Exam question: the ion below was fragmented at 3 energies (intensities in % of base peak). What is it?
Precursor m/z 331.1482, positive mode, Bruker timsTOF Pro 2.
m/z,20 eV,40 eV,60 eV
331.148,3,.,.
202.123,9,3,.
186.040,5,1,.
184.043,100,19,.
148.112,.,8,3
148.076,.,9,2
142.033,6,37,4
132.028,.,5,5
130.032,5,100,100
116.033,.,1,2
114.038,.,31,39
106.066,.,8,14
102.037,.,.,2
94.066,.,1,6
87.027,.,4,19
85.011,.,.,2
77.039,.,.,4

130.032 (C5H8NOS+) becomes the base peak at high energy, while 184.043 (C8H10NO2S+) holds that role at low energy.
ADDUCT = [M+H]+
FRAGMENTS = 184.043 C8H10NO2S+; 142.033 C6H8NOS+; 130.032 C5H8NOS+; 114.038 C5H8NS+; 106.066 C7H8N+
FORMULA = C18H22N2O2S
SMILES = Cc1sc(=O)n(CCC(=O)N(CC2CC2)c2ccccc2)c1C
